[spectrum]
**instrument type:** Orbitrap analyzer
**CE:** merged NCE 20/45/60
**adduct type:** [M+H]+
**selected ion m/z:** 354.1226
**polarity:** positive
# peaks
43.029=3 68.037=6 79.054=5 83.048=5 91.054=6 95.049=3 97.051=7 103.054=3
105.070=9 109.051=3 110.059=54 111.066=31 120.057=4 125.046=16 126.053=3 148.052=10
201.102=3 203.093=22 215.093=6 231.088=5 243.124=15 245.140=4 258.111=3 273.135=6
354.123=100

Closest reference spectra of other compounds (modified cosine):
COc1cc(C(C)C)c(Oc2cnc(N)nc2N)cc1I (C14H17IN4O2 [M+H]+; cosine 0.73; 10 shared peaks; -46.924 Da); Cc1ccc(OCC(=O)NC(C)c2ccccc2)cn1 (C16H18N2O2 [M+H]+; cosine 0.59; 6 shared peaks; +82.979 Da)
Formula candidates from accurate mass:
C13H21ClFN3O5 (-0.2 ppm), C14H19N5O4S (-1.3 ppm), C12H13F2N9O2 (-2.0 ppm), C15H25Cl2NO4 (-2.1 ppm), C13H17FN7O2P (-3.4 ppm); 41 CHNOPSFCl formulas within 5 ppm
Molecular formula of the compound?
C14H19N5O4S
Characteristic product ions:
91.054 = benzyl/tropylium
SMILES:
COc1cc(C(C)C)c(Oc2cnc(N)nc2N)cc1S(N)(=O)=O
What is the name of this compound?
Gefapixant
